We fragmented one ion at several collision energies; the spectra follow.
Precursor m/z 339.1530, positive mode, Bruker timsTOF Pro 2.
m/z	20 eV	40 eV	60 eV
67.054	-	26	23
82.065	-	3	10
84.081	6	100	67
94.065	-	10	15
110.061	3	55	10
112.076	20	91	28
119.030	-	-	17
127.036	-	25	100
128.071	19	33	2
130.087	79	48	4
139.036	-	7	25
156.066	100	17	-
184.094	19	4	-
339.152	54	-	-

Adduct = [M+Na]+
Fragments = 156.066 C8H9N2Na+, 112.076 C6H10NO+, 110.061 C6H8NO+, 94.065 C6H8N+, 84.081 C5H10N+, 82.065 C5H8N+, 67.054 C5H7+
Formula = C15H20N6O2
Smiles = CNC(=O)NC(=O)CCN1CCN(c2cc(C#N)ccn2)CC1
